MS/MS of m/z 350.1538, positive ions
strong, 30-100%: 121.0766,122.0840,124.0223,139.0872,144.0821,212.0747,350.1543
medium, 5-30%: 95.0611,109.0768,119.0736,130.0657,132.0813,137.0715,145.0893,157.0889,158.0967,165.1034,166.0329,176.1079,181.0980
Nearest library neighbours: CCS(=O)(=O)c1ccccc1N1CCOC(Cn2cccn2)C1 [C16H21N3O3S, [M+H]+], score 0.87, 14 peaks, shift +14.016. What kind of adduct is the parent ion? [M+H]+. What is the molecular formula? C17H23N3O3S. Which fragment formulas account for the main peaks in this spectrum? 212.0747 C10H14NO2S+, 165.1034 C9H13N2O+, 145.0893 C10H11N+, 144.0821 C10H10N+, 139.0872 C7H11N2O+, 124.0223 C6H6NS+, 122.0840 C7H10N2+, 121.0766 C7H9N2+. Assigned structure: C1C(Cn2cc(C)cn2)OCCN1c1ccccc1S(=O)(=O)CC. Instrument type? Bruker timsTOF Pro 2. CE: 40 eV. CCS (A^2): 176.3.
